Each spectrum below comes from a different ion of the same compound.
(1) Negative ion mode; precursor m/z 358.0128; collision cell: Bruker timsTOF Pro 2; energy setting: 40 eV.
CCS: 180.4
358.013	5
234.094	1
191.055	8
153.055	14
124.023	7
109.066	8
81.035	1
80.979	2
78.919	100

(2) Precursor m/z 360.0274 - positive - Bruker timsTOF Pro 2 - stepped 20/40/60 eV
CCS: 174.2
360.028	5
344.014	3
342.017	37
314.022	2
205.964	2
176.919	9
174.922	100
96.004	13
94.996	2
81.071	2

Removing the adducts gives 359.0201 from 358.0128 as [M-H]-; 359.0201 from 360.0274 as [M+H]+.
Determine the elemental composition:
C14H18BrNO3S
Formula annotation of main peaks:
from the [M-H]- precursor, 153.055 C8H9O3-; 124.023 C6H6NS-; 109.066 C7H9O-; 78.919 Br-
Which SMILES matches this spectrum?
CN(Cc1csc(Br)c1)C(=O)C1CCCC(C(=O)O)C1
